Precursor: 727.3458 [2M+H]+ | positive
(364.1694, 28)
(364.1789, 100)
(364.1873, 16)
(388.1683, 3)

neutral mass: 363.1695
formula: C20H21N5O2
instrument: Bruker timsTOF Pro 2
collision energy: 20 eV
ccs: 251.0
